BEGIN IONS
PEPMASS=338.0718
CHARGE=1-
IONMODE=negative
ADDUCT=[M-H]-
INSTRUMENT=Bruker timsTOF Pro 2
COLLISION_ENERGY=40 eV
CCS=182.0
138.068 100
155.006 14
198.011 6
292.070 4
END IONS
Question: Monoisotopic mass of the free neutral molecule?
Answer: 339.0786
Question: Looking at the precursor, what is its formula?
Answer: C15H14ClFN3O3-
Question: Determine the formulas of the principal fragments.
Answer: 155.006 C8H5ClF-; 138.068 C6H8N3O-
Question: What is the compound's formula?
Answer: C15H15ClFN3O3
Question: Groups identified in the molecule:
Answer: carboxylic acid; amide; benzene ring; pyrazole; aryl fluoride; aryl chloride
Question: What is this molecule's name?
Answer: 3-(4-chloro-3-fluorophenyl)-3-[(1,3-dimethyl-1H-pyrazol-5-yl)formamido]propanoic acid
Question: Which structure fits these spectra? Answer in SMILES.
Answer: c1c(C(CC(=O)O)NC(=O)c2cc(C)nn2C)ccc(Cl)c1F
